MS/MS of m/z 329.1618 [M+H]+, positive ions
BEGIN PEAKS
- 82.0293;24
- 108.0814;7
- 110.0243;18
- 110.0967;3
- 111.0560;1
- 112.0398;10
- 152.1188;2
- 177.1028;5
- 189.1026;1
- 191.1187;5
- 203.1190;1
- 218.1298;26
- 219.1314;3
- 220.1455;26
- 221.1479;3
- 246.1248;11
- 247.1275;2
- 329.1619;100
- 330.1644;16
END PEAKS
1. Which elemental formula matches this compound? C17H20N4O3
2. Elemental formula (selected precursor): C17H21N4O3+
3. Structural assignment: Cc1nocc1C(=O)N1CC2CCCC2(c2nnc(C3CC3)o2)C1
4. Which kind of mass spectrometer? Bruker timsTOF Pro 2
5. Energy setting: 20/40/60 eV combined
6. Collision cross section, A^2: 177.9
